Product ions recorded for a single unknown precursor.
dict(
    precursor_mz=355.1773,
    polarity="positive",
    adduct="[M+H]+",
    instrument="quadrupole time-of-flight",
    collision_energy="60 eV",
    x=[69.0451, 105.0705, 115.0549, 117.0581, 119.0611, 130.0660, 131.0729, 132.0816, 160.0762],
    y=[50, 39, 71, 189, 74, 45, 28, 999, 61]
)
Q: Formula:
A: C19H22N4O3
Q: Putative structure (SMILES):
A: C1Cc2ccccc2N(CC(=O)N2CC(OC)CC2c2ncc[nH]2)C1=O
